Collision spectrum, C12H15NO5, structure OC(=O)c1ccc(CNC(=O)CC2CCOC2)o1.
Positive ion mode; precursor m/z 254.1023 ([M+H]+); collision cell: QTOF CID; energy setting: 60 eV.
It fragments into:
(69.0341, 24) C4H5O+,(79.0183, 100) C5H3O+,(81.0341, 8) C5H5O+,(97.0287, 26) C5H5O2+,(125.0237, 13) C6H5O3+
